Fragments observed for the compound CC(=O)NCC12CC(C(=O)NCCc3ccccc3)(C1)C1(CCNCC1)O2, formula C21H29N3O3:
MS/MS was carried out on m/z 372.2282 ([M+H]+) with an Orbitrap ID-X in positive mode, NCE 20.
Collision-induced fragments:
- > 30 %: 372.2276 [C21H30N3O3+] 354.2172 [C21H28N3O2+] 343.2012 [C20H27N2O3+] 325.1909 [C20H25N2O2+] 233.1285 [C13H17N2O2+] 178.1227 [C11H16NO+] 174.0914 [C11H12NO+]
- 5–30 %: 266.1541 [C18H20NO+] 251.1390 [C13H19N2O3+] 239.1391 [C12H19N2O3+] 225.1600 [C12H21N2O2+] 221.1286 [C12H17N2O2+] 205.1336 [C12H17N2O+] 191.1179 [C11H15N2O+] 162.0914 [C10H12NO+] 119.0855
